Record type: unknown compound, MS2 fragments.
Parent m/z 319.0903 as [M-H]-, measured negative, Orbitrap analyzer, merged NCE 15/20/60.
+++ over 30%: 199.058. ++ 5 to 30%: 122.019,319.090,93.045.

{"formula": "C19H16N2OS", "smiles": "O=C(Nc1ccncc1)C(Sc1ccccc1)c1ccccc1"}
